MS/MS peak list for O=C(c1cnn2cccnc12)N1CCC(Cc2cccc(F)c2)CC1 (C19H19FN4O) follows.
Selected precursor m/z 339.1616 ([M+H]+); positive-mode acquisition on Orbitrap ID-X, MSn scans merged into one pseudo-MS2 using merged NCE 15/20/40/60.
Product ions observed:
#Mass,rel_int,label
56.049,4,C3H6N+
64.018,11,C4H2N+
82.029,3,C4H4NO+
91.029,3,
97.040,4,
108.056,4,
109.040,6,
118.040,5,C6H4N3+
136.051,2,
146.035,100,C7H4N3O+
339.162,47,C19H20FN4O+
